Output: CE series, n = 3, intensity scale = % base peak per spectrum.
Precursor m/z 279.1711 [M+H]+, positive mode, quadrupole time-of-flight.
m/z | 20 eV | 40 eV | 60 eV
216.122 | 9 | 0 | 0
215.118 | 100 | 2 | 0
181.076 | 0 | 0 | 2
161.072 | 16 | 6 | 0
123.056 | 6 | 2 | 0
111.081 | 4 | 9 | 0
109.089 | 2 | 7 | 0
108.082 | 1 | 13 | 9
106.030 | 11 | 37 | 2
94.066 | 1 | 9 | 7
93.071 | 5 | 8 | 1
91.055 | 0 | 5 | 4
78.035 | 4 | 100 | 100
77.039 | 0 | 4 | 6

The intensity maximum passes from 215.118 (C13H15N2O+) at low energy to 78.035 (C5H4N+) at high energy.
Formula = C15H22N2O3
Smiles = CCOC1CC(O)(CNC(=O)c2ccccn2)C1(C)C
